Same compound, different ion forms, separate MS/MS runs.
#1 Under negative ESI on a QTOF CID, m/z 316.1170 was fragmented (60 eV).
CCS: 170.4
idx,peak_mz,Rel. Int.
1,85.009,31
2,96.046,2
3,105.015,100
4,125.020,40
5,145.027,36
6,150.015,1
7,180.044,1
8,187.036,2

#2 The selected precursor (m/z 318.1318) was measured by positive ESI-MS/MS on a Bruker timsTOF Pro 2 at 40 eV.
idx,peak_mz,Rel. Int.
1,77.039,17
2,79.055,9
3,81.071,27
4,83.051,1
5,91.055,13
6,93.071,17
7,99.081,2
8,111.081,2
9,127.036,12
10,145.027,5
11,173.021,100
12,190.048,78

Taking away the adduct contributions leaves 317.1243 from 316.1170 as [M-H]-, 317.1245 from 318.1318 as [M+H]+.
Question: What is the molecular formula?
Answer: C15H18F3NO3
Question: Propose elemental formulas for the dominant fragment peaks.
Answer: from the [M+H]+ precursor, 190.048 C8H7F3NO+, 173.021 C8H4F3O+, 145.027 C7H4F3+, 127.036 C7H5F2+, 81.071 C6H9+
Question: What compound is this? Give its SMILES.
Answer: O=C(NC1(CCO)CCOCC1)c1ccc(F)c(C(F)F)c1
Question: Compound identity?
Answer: 3-(difluoromethyl)-4-fluoro-N-[4-(2-hydroxyethyl)oxan-4-yl]benzamide
